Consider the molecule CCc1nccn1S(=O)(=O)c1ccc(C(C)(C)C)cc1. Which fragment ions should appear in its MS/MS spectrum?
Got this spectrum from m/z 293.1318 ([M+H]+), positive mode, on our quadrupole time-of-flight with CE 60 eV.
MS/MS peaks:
mz: 91.055, int: 100.0
mz: 105.071, int: 65.0
mz: 117.071, int: 42.7 C9H9+
mz: 77.040, int: 34.6 C6H5+
mz: 115.055, int: 26.3 C9H7+
mz: 79.056, int: 24.0 C6H7+
mz: 103.055, int: 23.8
mz: 131.086, int: 5.0 C10H11+
mz: 93.071, int: 3.9
mz: 133.102, int: 3.0 C10H13+
mz: 95.061, int: 3.0 C5H7N2+
mz: 107.086, int: 2.0
Collision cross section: 170.1
